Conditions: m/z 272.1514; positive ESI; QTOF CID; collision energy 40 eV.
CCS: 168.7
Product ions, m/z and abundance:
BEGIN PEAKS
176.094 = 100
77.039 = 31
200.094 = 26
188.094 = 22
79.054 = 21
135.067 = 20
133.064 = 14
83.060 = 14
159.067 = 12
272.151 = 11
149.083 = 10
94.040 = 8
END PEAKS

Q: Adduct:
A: [M+H]+
Q: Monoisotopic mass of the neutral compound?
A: 271.1433
Q: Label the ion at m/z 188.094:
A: C9H10N5+
Q: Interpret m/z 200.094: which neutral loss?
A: C4H8O
Q: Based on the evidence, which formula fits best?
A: C14H17N5O
Q: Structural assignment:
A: Cc1ccn(-c2ccc(NCC3C4COCC34)nn2)n1
